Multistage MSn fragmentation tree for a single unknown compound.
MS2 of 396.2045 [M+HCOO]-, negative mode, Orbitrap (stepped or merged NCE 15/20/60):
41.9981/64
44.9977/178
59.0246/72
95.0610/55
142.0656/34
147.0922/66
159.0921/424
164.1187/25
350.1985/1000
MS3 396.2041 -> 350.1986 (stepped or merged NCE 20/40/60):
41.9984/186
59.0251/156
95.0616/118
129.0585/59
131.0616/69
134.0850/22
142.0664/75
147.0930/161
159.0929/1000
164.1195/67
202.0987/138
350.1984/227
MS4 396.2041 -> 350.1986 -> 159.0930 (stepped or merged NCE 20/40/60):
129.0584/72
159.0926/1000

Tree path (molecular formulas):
C21H26N5O3- -(CH2O2)-> C20H24N5O- -(C10H13N3O)-> C10H11N2-
State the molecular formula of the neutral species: C20H25N5O
Identify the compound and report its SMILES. Cc1n[nH]c(C)c1C1CCCN1C(=O)NCCc1c[nH]c2ccccc12
State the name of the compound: 2-(3,5-dimethyl-1H-pyrazol-4-yl)-N-[2-(1H-indol-3-yl)ethyl]pyrrolidine-1-carboxamide
